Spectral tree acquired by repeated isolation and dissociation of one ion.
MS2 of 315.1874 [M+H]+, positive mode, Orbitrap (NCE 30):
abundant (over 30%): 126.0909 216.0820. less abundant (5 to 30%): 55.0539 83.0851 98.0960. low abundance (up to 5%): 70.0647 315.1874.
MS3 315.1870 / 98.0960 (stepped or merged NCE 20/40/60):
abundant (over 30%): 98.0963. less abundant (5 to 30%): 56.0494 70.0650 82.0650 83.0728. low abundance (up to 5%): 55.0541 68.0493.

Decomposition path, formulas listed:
C19H24FN2O+, minus C13H12FNO gives C6H12N+
1. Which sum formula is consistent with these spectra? C19H23FN2O
2. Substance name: 1-[1-ETHYL-4-(4-FLUOROPHENYL)-1H-PYRROLE-2-CARBONYL]AZEPANE
3. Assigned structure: CCn1cc(-c2ccc(F)cc2)cc1C(=O)N1CCCCCC1
